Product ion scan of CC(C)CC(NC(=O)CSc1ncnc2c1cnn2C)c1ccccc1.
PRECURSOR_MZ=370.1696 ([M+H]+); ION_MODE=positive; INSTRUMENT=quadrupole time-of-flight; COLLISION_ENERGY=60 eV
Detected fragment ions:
77.0388 25
79.0548 24
91.0549 999
103.0547 28
105.0704 251
133.0514 626
139.0204 47
152.0280 29
179.0398 589
207.0340 41
